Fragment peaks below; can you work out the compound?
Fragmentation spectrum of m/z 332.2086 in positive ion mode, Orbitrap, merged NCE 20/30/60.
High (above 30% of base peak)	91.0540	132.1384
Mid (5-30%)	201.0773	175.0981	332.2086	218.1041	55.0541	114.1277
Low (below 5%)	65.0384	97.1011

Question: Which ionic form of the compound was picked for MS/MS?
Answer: [M+H]+
Question: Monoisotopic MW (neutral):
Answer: 331.2008
Question: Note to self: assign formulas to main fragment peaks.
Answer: 201.0773 C10H9N4O+, 132.1384 C7H18NO+, 91.0540 C7H7+
Question: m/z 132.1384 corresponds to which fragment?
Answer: C7H18NO+
Question: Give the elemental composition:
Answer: C17H25N5O2
Question: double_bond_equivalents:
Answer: 8
Question: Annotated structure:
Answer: CCC(CC)(CO)CNC(=O)Nc1ncn(Cc2ccccc2)n1
